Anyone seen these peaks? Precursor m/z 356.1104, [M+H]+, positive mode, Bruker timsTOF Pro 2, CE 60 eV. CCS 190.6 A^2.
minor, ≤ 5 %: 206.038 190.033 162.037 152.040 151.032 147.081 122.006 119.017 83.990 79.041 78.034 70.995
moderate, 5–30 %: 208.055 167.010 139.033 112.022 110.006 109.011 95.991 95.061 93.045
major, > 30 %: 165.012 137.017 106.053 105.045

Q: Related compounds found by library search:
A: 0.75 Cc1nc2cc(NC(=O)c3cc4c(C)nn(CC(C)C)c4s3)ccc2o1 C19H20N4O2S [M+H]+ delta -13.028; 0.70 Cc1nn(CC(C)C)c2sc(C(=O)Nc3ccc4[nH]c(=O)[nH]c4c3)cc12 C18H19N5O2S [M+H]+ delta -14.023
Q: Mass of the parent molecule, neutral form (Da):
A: 355.1024
Q: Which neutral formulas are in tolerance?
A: C13H21ClF2N3O2P (+0.9 ppm), C15H21N3O3S2 (+1.9 ppm), C15H14ClN9 (-8.3 ppm); 89 CHNOPSFCl formulas within 10 ppm
Q: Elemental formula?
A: C15H21N3O3S2
Q: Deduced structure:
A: Cc1nn(CC(C)C)c2sc(C(=O)NC3CCS(=O)(=O)C3)cc12
Q: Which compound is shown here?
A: N-(1,1-dioxo-1lambda6-thiolan-3-yl)-3-methyl-1-(2-methylpropyl)-1H-thieno[2,3-c]pyrazole-5-carboxamide
